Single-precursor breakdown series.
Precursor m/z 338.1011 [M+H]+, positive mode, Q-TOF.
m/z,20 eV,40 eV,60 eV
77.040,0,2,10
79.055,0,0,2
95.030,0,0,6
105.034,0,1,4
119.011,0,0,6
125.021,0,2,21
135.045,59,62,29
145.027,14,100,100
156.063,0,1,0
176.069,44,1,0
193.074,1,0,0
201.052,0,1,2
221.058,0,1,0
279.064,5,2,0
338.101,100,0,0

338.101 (C17H15F3NO3+) dominates at low energy and 145.027 (C7H4F3+) at high energy.
{"formula": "C17H14F3NO3", "smiles": "c1(F)cc(CN(C)C(=O)Cc2ccc3c(c2)OCO3)cc(F)c1F", "name": "2-(1,3-dioxaindan-5-yl)-N-methyl-N-[(3,4,5-trifluorophenyl)methyl]acetamide"}
